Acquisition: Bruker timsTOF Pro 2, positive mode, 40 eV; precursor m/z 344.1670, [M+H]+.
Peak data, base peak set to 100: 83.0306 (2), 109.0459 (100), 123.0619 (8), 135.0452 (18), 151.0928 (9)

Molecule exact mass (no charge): 343.1584. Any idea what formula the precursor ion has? C20H23FNO3+. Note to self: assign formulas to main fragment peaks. 151.0928 C10H12F+; 123.0619 C8H8F+; 109.0459 C7H6F+. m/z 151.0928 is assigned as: C10H12F+. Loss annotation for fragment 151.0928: C10H11NO3. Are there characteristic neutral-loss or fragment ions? 109.0459 = fluorobenzyl. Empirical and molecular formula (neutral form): C20H22FNO3. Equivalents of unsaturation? 10. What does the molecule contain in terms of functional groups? amide; benzene ring; aryl fluoride. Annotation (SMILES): CC(C)C(c1ccc(F)cc1)N(C)C(=O)Cc1ccc2c(c1)OCO2.
